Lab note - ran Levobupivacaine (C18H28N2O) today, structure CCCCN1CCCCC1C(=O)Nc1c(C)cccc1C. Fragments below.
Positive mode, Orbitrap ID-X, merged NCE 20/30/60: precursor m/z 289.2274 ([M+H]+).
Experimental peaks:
56.0492 3 C3H6N+
57.0695 3 C4H9+
84.0803 21 C5H10N+
98.0960 16 C6H12N+
140.1429 100 C9H18N+
289.2272 21 C18H29N2O+
